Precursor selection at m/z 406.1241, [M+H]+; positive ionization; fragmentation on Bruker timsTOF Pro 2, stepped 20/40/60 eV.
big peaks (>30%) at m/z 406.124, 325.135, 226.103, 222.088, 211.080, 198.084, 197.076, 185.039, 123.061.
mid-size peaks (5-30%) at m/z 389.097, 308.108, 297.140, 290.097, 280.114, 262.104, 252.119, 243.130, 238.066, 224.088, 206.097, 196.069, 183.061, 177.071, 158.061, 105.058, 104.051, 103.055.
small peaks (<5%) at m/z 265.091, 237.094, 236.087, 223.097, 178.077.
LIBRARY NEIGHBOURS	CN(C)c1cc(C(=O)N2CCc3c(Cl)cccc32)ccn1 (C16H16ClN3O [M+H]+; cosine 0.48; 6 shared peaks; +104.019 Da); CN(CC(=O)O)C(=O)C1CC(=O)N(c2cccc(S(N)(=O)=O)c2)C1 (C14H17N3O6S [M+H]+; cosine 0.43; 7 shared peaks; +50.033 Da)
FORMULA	C19H20FN3O4S
FRAGMENTS	325.135 C19H18FN2O2+, 308.108 C19H15FNO2+, 297.140 C18H18FN2O+, 280.114 C18H15FNO+, 123.061 C8H8F+
GROUPS	amide; lactam; sulfonamide; benzene ring; aryl fluoride
SMILES	NS(=O)(=O)c1cccc(N2CC(C(=O)NCCc3ccc(F)cc3)CC2=O)c1
